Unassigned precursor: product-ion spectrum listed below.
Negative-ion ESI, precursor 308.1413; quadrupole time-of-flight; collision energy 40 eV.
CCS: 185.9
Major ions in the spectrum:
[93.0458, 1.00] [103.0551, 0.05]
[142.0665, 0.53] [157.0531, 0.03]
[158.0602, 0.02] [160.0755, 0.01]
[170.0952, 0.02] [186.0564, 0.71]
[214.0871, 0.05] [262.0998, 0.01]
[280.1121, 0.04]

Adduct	[M-H]-
Precursor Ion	C18H18N3O2-
Formula	C18H19N3O2
Rdbe	11
Smiles	O=C(CNC(=O)c1ccc(C2CCC2)cc1)Nc1cccnc1
